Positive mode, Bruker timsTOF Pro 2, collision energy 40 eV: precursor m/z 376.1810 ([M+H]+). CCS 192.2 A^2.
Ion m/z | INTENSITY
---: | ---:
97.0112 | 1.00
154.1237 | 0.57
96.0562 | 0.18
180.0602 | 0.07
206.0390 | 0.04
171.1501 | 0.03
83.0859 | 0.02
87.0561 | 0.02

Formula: C18H25N5O2S
Name: 2-cyclopentyl-N-{2-[({1-[(thiophen-2-yl)methyl]-1H-pyrazol-5-yl}carbamoyl)amino]ethyl}acetamide
Smiles: O=C(CC1CCCC1)NCCNC(=O)Nc1ccnn1Cc1cccs1
